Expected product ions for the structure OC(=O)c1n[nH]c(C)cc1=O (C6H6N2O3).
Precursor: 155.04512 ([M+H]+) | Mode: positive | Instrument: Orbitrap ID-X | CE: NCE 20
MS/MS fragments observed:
above 30% of base peak: 155.04504
5-30%: 109.03950	127.05009
